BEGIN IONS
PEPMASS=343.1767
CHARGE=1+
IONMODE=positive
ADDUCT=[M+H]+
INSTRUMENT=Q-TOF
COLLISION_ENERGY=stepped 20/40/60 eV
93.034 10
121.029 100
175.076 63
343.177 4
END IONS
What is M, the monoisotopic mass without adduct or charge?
342.1692
Formula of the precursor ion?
C18H23N4O3+
Product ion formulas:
175.076 C11H11O2+, 121.029 C7H5O2+, 93.034 C6H5O+
Deduce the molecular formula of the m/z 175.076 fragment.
C11H11O2+
Which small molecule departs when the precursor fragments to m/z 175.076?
C7H12N4O
Which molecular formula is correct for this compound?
C18H22N4O3
Sum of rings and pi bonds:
10
Please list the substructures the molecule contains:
amide, alcohol, benzene ring, pyrrolidine
Which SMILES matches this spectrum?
O=C(c1ccc(OCC2CC2)cc1)N1CCC(O)(Cn2ccnn2)C1
Chemical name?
1-[4-(cyclopropylmethoxy)benzoyl]-3-[(1H-1,2,3-triazol-1-yl)methyl]pyrrolidin-3-ol
